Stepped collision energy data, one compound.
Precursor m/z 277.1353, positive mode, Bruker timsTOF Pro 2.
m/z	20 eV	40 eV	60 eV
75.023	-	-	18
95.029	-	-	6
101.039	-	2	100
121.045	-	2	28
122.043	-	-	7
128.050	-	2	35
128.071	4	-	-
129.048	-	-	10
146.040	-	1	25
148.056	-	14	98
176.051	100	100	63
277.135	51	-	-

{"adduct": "[M+H]+", "fragments": "176.051 C10H7FNO+; 148.056 C9H7FN+; 146.040 C9H5FN+; 128.050 C9H6N+", "formula": "C15H17FN2O2", "smiles": "CCOC1CN(C(=O)c2cn(C)c3ccc(F)cc23)C1"}
